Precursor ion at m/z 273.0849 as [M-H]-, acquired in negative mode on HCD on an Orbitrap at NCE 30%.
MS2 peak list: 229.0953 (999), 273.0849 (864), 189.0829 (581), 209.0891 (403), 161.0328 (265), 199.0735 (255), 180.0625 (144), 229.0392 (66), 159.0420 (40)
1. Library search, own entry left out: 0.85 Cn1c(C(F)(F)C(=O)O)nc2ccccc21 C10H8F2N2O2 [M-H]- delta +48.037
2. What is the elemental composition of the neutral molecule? C12H13F3N2O2
3. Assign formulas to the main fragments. 229.0953 C11H12F3N2-; 209.0891 C11H11F2N2-; 189.0829 C11H10FN2-; 180.0625 C10H8F2N-; 161.0328 C6H4F3N2-
4. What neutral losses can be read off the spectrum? CO2 (carbon dioxide) to 229.0953
5. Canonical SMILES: O=C(O)C1CCN(c2ccc(C(F)(F)F)cn2)CC1
